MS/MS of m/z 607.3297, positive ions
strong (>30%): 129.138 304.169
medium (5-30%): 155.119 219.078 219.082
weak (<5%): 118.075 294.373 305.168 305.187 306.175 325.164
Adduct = [2M+H]+
Formula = C13H25N3O3S
Fragments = 304.169 C13H26N3O3S+; 155.119 C8H15N2O+; 129.138 C7H17N2+
Smiles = O=C(NCCN1CCCCC1)NCC1CCS(=O)(=O)C1
Instrument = Bruker timsTOF Pro 2
Collision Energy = stepped 20/40/60 eV
Ccs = 242.8
